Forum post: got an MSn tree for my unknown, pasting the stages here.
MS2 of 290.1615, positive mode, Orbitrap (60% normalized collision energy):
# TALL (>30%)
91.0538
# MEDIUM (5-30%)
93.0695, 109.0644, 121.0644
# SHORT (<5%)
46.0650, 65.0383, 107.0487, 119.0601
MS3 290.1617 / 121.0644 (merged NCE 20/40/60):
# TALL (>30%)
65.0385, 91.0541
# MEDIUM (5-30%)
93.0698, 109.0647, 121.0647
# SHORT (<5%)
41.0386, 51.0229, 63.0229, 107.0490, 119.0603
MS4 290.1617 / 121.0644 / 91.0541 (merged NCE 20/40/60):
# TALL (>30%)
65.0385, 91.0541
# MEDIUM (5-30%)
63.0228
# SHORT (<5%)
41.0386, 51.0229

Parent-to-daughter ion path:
C14H20N5O2+, minus C6H11N5O gives C8H9O+, minus CH2O gives C7H7+
Determine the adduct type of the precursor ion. [M+H]+
Deduce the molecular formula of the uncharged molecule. C14H19N5O2
SMILES: COc1ccccc1Cn1cc(CNC(=O)N(C)C)nn1
